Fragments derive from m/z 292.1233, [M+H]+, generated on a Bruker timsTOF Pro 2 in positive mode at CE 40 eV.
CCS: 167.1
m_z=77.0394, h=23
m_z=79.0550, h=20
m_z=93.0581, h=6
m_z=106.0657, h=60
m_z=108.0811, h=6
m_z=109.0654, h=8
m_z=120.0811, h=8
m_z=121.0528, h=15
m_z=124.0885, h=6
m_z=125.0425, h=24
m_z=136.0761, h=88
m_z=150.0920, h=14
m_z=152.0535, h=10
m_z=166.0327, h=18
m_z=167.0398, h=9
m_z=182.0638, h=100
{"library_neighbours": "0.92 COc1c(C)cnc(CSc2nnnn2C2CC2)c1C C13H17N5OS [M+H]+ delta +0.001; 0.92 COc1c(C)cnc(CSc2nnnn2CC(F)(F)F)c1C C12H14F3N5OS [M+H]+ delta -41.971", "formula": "C13H17N5OS", "precursor_ion": "C13H18N5OS+", "smiles": "c1nc(CSc2nnnn2CC=C)c(C)c(OC)c1C"}
